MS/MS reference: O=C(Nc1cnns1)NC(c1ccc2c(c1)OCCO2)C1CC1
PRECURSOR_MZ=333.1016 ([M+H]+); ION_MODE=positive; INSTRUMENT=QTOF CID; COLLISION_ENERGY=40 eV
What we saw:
102.013:15[C2H4N3S+] 105.071:4[C8H9+] 115.055:6[C9H7+] 117.070:23[C9H9+] 118.042:4 133.065:10[C9H9O+] 145.065:14[C10H9O+] 146.073:7 149.060:11[C9H9O2+] 161.060:4[C10H9O2+] 174.068:32 189.091:100[C12H13O2+]
Ion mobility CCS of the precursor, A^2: 178.4
